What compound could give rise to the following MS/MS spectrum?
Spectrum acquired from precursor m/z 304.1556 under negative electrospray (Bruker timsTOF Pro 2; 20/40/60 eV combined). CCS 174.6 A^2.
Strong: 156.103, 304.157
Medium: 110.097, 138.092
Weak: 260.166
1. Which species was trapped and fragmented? [M-H]-
2. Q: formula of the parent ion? C17H22NO4-
3. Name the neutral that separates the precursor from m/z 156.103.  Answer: C9H8O2
4. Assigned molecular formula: C17H23NO4
5. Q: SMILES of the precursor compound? COC(C(=O)N1CCCCC1CCC(=O)O)c1ccccc1
6. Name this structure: 3-{1-[(2R)-2-methoxy-2-phenylacetyl]piperidin-2-yl}propanoic acid
